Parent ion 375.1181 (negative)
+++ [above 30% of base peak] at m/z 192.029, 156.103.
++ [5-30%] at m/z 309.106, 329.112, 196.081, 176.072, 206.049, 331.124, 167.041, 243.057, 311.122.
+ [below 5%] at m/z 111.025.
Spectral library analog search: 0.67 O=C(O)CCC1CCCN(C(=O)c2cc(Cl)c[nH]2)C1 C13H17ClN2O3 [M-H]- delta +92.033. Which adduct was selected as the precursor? [M-H]-. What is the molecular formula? C19H21FN2O3S. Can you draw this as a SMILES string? O=C(c1cnc(Cc2ccc(F)cc2)s1)N1CCCCC1CCC(=O)O. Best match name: 3-(1-{2-[(4-fluorophenyl)methyl]-1,3-thiazole-5-carbonyl}piperidin-2-yl)propanoic acid. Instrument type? Bruker timsTOF Pro 2. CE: 40 eV. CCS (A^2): 197.6.
